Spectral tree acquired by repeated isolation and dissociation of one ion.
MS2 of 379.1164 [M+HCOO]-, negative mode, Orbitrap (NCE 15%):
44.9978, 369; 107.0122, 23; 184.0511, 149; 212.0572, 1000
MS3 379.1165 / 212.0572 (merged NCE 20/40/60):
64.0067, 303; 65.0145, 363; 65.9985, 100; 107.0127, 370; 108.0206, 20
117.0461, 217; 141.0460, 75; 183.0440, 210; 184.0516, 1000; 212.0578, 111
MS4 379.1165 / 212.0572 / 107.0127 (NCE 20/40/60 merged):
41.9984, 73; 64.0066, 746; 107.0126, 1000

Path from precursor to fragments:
C18H15N6O4-, minus C8H9NO3 gives C10H6N5O-
FORMULA: C17H14N6O2
SMILES: O=c1c2nnn(-c3ccccc3)c2ncn1Cc1cnoc1C1CC1
